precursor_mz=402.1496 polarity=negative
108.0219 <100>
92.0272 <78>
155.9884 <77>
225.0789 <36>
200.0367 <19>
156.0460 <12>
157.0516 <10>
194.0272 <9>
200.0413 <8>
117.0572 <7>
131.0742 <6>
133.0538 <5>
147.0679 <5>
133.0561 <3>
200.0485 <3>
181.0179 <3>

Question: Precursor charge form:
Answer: [M-H]-
Question: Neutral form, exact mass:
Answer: 403.1566
Question: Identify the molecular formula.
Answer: C20H25N3O4S
Question: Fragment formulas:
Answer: 194.0272 C9H8NO2S-, 133.0538 C8H7NO-, 131.0742 C9H9N-
Question: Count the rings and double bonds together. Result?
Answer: 10
Question: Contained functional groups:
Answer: amide; aniline nitrogen; sulfonamide; benzene ring; morpholine
Question: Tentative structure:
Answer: N(C)(C)S(=O)(=O)c1ccc(N2CCOCC2)c(C(=O)NCc2ccccc2)c1
Question: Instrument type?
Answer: Bruker timsTOF Pro 2
Question: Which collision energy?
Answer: 60 eV
Question: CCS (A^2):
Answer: 199.1
